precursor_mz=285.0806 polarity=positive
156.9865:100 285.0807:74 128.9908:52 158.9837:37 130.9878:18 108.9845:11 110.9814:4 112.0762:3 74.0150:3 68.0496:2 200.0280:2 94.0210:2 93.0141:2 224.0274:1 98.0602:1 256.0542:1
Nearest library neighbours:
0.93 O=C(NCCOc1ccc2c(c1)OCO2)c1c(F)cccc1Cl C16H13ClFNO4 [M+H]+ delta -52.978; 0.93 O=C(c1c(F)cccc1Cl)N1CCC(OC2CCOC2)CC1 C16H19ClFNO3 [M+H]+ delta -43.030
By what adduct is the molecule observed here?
[M+H]+
Candidate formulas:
C13H14ClFN2O2 (+1.9 ppm), C10H12N4O6 (-8.3 ppm), C10H14F2O7 (+9.0 ppm); 40 CHNOPSFCl formulas within 10 ppm
Proposed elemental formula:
C13H14ClFN2O2
Deduce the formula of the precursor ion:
C13H15ClFN2O2+
MS2 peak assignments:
156.9865 C7H3ClFO+, 128.9908 C6H3ClF+
IHD?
7
Annotation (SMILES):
O=C(c1cccc(F)c1Cl)N1CCOC2CNCC21
What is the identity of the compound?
(4aR,7aS)-4-(2-chloro-3-fluorobenzoyl)-octahydropyrrolo[3,4-b][1,4]oxazine
Instrument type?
Bruker timsTOF Pro 2
Which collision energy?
20/40/60 eV combined
Collision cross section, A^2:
159.9
